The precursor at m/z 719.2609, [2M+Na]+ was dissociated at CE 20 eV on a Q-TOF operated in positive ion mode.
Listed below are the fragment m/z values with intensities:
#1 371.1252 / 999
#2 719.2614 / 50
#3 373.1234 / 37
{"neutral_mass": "348.1353", "formula": "C17H21ClN4O2"}
